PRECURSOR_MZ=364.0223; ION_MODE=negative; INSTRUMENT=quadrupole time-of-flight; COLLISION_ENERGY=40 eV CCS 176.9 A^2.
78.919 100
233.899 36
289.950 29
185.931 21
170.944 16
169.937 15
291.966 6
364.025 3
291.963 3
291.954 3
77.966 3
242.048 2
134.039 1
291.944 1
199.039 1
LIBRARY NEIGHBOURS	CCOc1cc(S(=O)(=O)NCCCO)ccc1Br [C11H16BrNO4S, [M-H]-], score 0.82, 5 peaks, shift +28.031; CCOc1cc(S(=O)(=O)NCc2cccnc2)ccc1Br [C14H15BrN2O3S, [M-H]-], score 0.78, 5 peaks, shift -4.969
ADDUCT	[M-H]-
FORMULA	C13H20BrNO4S
FRAGMENTS	291.966 C9H11BrNO3S-; 289.950 C9H9BrNO3S-; 170.944 C6H4BrO-; 169.937 C6H3BrO-; 78.919 Br-
GROUPS	alcohol, sulfonamide, benzene ring, aryl bromide
NAME	4-bromo-N-(1-hydroxybutan-2-yl)-3-propoxybenzene-1-sulfonamide
SMILES	C(CC)(CO)NS(=O)(=O)c1ccc(Br)c(OCCC)c1
